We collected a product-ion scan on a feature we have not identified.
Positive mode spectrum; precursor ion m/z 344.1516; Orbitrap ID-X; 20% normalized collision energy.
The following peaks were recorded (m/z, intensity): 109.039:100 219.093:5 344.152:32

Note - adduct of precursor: [M+H]+. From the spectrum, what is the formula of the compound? C17H18FN5O2. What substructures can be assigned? amide; benzene ring; piperidine; pyrazole; aryl fluoride. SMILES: Cn1cc(C(=O)NC2CCN(c3nc4c(F)cccc4o3)CC2)cn1.
